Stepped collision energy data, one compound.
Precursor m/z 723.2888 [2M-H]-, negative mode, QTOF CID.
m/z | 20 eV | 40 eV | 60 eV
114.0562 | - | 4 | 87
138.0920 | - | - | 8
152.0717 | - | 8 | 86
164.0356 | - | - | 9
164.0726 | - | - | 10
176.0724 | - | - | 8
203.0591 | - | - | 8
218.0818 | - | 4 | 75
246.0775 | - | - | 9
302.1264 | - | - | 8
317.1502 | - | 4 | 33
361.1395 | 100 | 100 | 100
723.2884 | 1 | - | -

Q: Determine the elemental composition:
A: C18H22N2O6
Q: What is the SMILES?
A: COc1ccc(N2CC(C(=O)N3CCCC3C(=O)O)CC2=O)c(OC)c1
